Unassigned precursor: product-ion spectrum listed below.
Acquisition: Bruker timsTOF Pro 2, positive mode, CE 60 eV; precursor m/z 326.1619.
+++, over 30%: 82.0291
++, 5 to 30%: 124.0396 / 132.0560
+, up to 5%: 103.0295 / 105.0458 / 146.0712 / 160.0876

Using [M+H]+, the arithmetic 326.1619 - 1.0073 gives 325.1546 Da for M.
Searched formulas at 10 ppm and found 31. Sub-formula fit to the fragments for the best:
C14H20FN5O3 -1.2 ppm, 100%
C17H19N5O2 +2.3 ppm, 100%
C15H24N3O3P -2.8 ppm, 100%
C12H20ClN9 +4.9 ppm, 100%
Candidates C17H19N5O2 and C12H20ClN9 share identical fragment coverage; final call C17H19N5O2 (+2.3 ppm, RDBE 11).
Fragments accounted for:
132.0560 C7H6N3+, loss of C10H14N2O2
124.0396 C6H6NO2+, loss of C11H14N4
82.0291 C4H4NO+, loss of C13H16N4O
Explained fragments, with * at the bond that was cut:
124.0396 *C(=O)c1c(C)noc1C
The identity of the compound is Cc1noc(C)c1C(=O)N1CCCN(c2ncccc2C#N)CC1, formula C17H19N5O2.
